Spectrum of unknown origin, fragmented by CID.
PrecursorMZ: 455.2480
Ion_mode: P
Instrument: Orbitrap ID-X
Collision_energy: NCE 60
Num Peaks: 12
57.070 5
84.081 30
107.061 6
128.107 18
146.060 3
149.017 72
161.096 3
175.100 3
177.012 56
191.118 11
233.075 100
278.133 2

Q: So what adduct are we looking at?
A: [M+H]+
Q: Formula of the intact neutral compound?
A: C25H34N4O2S
Q: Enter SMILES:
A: CN(C)CCCCC(=O)Nc1ccc(NC(=S)NC(=O)c2ccc(C(C)(C)C)cc2)cc1
Q: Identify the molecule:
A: Tenovin-6
